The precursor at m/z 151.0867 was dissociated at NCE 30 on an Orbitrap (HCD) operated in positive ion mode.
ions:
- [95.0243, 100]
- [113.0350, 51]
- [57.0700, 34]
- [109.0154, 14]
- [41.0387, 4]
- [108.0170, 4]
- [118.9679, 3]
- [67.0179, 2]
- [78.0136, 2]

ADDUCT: [M+H-H2O]+
NEUTRAL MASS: 168.0899
FORMULA: C8H12N2O2
FRAGMENTS: 95.0243 C4H3N2O+; 57.0700 C4H9+; 41.0387 C3H5+
DIAGNOSTIC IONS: 57.0700 = butyl cation
RDBE: 4
NAME: 1-ISOBUTYL-1H-PYRAZOLE-3-CARBOXYLIC ACID
SMILES: CC(C)Cn1ccc(C(=O)O)n1
